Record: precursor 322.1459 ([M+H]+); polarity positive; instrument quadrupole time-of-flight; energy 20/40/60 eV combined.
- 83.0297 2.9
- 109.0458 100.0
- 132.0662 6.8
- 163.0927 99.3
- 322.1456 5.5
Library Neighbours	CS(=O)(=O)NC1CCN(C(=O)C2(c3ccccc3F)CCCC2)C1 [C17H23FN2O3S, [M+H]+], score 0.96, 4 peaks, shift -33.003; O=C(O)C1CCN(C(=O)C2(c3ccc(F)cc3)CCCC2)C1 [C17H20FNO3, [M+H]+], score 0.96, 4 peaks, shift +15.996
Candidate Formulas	C11H24N5O2PS (-0.7 ppm), C17H20FNO4 (+3.1 ppm), C12H20F5NO3 (+7.1 ppm), C14H24FNO4S (-7.4 ppm), C13H22F2N3O2P (-9.8 ppm); 35 CHNOPSFCl formulas within 10 ppm
Formula	C17H20FNO4
Fragments	163.0927 C11H12F+; 132.0662 C5H10NO3+; 109.0458 C7H6F+
Diagnostic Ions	109.0458 = fluorobenzyl
Smiles	O=C(O)C1CN(C(=O)C2(c3cccc(F)c3)CCCC2)CCO1
